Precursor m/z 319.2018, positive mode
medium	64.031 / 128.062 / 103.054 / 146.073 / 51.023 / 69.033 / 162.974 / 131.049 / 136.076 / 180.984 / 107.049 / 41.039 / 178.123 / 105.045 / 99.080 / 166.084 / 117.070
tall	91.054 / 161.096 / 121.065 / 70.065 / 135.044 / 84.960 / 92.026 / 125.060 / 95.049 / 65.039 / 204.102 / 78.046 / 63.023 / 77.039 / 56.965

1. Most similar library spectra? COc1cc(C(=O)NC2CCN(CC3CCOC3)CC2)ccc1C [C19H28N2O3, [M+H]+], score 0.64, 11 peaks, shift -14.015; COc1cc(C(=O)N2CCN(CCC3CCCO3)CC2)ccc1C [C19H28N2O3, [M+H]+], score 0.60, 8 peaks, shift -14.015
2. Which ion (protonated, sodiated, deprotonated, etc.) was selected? [M+H]+
3. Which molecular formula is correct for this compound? C18H26N2O3
4. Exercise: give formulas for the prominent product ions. 161.096 C11H13O+; 121.065 C8H9O+; 91.054 C7H7+
5. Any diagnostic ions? 91.054 = benzyl/tropylium; 77.039 = phenyl; 70.065 = pyrrolinium (proline/pyrrolidine immonium)
6. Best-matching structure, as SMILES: COc1ccc(C2CCCN2C(=O)NCC2CCOCC2)cc1
7. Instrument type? Orbitrap ID-X, MSn scans merged into one pseudo-MS2
8. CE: NCE 20/30/40/60 merged
